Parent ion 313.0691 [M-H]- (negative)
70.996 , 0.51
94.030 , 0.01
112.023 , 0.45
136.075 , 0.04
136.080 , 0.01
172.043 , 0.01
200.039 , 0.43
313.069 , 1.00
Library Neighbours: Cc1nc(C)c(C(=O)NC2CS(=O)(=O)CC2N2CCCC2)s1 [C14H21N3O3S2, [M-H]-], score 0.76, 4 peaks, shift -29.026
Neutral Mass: 314.0759
Candidate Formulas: C13H18N2O3S2 (+1.6 ppm), C12H20ClFO4S (+2.8 ppm), C8H13F3N6O2S (-2.9 ppm), C12H23ClO3S2 (-4.3 ppm), C9H20ClN4O2PS (+9.8 ppm); 68 CHNOPSFCl formulas within 10 ppm
Formula: C13H18N2O3S2
Fragments: 200.039 C8H10NO3S-; 112.023 C5H6NS-; 70.996 C3H3S-
Smiles: C1CC2CC(NC(=O)c3sc(C)nc3C)CC1S2(=O)=O
Name: N-{8,8-dioxo-8lambda6-thiabicyclo[3.2.1]octan-3-yl}-2,4-dimethyl-1,3-thiazole-5-carboxamide
Instrument: Bruker timsTOF Pro 2
Collision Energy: 20/40/60 eV combined
Ccs: 176.6
